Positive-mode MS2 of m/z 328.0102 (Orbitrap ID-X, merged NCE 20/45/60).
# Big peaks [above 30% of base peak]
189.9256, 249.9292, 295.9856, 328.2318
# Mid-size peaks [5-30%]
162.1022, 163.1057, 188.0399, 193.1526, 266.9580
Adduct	[M+H]+
Neutral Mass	327.0041
Formula	C12H14BrN3OS
Fragments	295.9856 C11H11BrN3S+, 266.9580 C10H8BrN2S+
Rdbe	7
Smiles	COC(CNc1ncc(Br)cn1)c1ccc(C)s1
